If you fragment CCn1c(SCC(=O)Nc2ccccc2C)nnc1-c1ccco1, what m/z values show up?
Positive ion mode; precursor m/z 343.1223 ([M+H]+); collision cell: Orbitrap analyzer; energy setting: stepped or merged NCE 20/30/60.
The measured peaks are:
236.0489 | 1.00 C10H10N3O2S+; 343.1223 | 0.37 C17H19N4O2S+
94.0286 | 0.33; 121.0395 | 0.21
122.0599 | 0.12 C7H8NO+; 180.0227 | 0.12 C7H6N3OS+
95.0126 | 0.07; 194.0382 | 0.06 C8H8N3OS+
120.0807 | 0.06 C8H10N+; 149.0345 | 0.06
208.0540 | 0.04 C9H10N3OS+; 325.1119 | 0.04 C17H17N4OS+
118.0650 | 0.04 C8H8N+; 146.0600 | 0.03 C9H8NO+
208.0177 | 0.03 C8H6N3O2S+; 136.0505 | 0.02 C6H6N3O+
168.0226 | 0.02 C6H6N3OS+; 196.0540 | 0.02 C8H10N3OS+
